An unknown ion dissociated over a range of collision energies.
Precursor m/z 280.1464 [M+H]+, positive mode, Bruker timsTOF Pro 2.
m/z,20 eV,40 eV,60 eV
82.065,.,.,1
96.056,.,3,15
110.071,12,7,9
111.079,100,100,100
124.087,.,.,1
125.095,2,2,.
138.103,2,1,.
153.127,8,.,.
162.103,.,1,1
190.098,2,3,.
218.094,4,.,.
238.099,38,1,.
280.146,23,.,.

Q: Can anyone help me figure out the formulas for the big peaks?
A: 238.099 C11H13FN3O2+, 110.071 C5H8N3+, 96.056 C4H6N3+
Q: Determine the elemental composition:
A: C14H18FN3O2
Q: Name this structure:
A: 3-{[4-fluoro-2-(propan-2-yloxy)phenoxy]methyl}-4,5-dimethyl-4H-1,2,4-triazole
Q: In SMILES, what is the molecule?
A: Cc1nnc(COc2ccc(F)cc2OC(C)C)n1C
